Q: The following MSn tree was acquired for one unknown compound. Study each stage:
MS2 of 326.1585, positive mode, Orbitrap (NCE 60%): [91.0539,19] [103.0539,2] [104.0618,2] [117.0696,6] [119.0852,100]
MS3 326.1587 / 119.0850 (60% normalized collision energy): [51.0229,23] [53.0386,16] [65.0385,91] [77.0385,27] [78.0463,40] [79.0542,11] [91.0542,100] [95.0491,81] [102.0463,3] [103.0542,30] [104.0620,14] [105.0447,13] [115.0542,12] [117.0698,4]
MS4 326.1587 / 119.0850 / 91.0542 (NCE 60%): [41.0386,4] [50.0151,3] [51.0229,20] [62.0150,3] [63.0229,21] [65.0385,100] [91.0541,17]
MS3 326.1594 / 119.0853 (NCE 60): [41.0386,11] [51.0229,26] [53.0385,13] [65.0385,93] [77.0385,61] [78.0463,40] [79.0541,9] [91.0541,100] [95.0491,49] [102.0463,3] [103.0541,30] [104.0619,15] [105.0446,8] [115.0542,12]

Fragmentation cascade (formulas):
C15H19F3N5+, minus C6H8F3N5 gives C9H11+, minus C2H4 gives C7H7+
{"adduct": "[M+H]+", "formula": "C15H18F3N5", "smiles": "Cc1cccc(C)c1Cn1nnc(C2(C(F)(F)F)CCCN2)n1"}
